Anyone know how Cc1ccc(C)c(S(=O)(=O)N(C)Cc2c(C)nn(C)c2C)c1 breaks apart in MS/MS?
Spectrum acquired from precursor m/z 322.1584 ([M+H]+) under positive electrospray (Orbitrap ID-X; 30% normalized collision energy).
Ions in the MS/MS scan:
{83.0729: 3, 105.0699: 18 [C8H9+], 119.0855: 13, 123.0806: 35, 123.0915: 52 [C7H11N2+], 124.0994: 41 [C7H12N2+], 133.0759: 22 [C8H9N2+], 169.0318: 100 [C8H9O2S+], 212.0740: 74 [C10H14NO2S+], 322.1583: 30 [C16H24N3O2S+]}
